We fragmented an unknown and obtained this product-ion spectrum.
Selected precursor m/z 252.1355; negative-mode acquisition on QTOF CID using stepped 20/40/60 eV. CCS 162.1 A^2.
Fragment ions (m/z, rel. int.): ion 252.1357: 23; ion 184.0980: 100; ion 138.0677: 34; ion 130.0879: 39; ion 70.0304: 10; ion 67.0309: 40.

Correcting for [M-H]-, the parent compound comes out at 252.1355 + 1.0073 = 253.1428 Da.
The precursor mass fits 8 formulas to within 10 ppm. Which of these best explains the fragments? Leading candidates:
C12H19N3O3 +0.5 ppm, 100%
C10H21F2N3S +1.4 ppm, 63%
C7H20ClN7O +3.9 ppm, 67%
C9H20FN3O4 -4.0 ppm, 40%
C10H24NO4P -6.0 ppm, 55%
Most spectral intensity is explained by C12H19N3O3; it sits at +0.5 ppm with RDBE 5.
Assigned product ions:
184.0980 C9H14NO3-, loss of C3H4N2
138.0677 C6H8N3O-, loss of C6H10O2
130.0879 C6H12NO2-, loss of C6H6N2O
70.0304 C3H4NO-, loss of C9H14N2O2
67.0309 C3H3N2-, loss of C9H15NO3
Portions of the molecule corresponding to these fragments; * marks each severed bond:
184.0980 *CCC(=O)NC(CCC)CC(=O)O
138.0677 *NC(=O)CCn1cccn1
130.0879 *NC(CCC)CC(=O)O
70.0304 *CCC(=O)N*
It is (3R)-3-[3-(1H-pyrazol-1-yl)propanamido]hexanoic acid, C12H19N3O3; SMILES string CCCC(CC(=O)O)NC(=O)CCn1cccn1.
